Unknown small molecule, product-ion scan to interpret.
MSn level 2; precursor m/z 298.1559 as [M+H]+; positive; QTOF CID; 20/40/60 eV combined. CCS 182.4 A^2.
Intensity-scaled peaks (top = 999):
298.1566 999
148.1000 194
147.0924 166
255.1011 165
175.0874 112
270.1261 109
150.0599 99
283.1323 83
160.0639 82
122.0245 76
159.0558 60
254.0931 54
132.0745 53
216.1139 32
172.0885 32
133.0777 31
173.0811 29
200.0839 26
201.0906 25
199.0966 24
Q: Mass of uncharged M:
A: 297.1477
Q: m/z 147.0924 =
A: C9H11N2+
Q: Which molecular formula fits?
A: C17H19N3O2
Q: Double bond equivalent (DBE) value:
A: 10
Q: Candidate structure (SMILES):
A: CN1CCc2ccc(NC(=O)c3coc(C4CCC4)n3)cc21
